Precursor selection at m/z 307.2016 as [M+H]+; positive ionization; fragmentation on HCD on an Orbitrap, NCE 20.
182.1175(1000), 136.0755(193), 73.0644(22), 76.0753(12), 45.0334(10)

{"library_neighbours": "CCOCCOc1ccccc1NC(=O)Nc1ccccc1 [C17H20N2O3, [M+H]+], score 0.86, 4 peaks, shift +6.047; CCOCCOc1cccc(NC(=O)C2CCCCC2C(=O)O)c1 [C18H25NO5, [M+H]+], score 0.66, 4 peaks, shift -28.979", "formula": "C17H26N2O3", "groups": "urea; benzene ring", "name": "N-cyclohexyl-N'-[2-(2-ethoxyethoxy)phenyl]urea", "smiles": "CCOCCOc1ccccc1NC(=O)NC1CCCCC1"}
